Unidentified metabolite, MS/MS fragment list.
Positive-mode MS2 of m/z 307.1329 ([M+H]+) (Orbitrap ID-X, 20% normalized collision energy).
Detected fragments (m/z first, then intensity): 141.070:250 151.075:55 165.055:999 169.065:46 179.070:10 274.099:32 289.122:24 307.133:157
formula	C20H18O3
smiles	COc1ccc(C(=O)Cc2ccc3ccccc3c2)c(OC)c1
